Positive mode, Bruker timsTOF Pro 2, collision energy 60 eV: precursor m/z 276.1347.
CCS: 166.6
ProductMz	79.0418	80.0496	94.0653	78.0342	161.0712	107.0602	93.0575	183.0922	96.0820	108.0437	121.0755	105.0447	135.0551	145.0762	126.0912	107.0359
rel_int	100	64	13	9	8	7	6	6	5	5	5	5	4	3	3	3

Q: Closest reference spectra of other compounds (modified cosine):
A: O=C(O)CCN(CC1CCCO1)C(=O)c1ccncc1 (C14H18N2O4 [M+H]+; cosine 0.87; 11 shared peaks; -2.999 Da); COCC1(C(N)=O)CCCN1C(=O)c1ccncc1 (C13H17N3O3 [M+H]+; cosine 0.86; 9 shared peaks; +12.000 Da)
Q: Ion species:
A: [M+H]+
Q: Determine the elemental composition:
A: C14H17N3O3
Q: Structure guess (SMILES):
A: NC(=O)C12CCOCC1CN(C(=O)c1ccncc1)C2
